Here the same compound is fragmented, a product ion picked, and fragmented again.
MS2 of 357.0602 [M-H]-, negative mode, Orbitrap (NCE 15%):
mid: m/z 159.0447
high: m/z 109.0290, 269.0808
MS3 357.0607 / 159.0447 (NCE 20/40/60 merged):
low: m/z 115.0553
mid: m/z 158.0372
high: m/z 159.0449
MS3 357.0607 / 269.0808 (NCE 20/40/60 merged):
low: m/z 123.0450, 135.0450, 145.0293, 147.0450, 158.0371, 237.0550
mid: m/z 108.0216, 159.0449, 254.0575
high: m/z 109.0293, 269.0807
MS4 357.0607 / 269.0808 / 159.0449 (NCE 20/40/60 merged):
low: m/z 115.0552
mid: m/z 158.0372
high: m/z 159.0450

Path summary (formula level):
C18H13O8-, minus C8H6O6 gives C10H7O2-
C18H13O8-, minus C2O4 gives C16H13O4-, minus C6H6O2 gives C10H7O2-
formula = C18H14O8
smiles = O=C(O)C=Cc1ccc(O)c(O)c1C(=Cc1ccc(O)c(O)c1)C(=O)O
